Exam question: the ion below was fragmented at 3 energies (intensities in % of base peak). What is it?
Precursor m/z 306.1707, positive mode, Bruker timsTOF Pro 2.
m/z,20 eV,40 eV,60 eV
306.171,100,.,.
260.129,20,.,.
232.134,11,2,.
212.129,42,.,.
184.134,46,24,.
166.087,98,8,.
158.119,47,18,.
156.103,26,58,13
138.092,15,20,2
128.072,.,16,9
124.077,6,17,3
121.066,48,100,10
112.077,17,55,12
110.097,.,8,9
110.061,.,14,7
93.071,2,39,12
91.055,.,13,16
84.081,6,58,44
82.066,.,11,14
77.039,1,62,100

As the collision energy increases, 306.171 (C17H24NO4+) gives way to 77.039 (C6H5+) as the dominant ion.
Q: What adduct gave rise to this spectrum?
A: [M+H]+
Q: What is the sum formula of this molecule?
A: C17H23NO4
Q: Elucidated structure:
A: CCOC(=O)C1CCCN(C(=O)C(C)Oc2ccccc2)C1
